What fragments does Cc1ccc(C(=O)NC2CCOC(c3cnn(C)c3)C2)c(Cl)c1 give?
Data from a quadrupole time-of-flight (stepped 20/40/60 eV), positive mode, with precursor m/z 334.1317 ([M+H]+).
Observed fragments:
(165.103,1.00) C9H13N2O+,(153.011,0.80) C8H6ClO+,(135.093,0.42) C8H11N2+,(121.077,0.33) C7H9N2+,(147.093,0.22),(226.064,0.16) C11H13ClNO2+,(125.016,0.14) C7H6Cl+,(95.062,0.10) C5H7N2+,(109.077,0.09) C6H9N2+,(94.066,0.08) C6H8N+,(106.066,0.07) C7H8N+,(83.058,0.06),(132.069,0.05),(133.077,0.05) C8H9N2+,(80.051,0.03) C5H6N+,(77.040,0.03) C6H5+
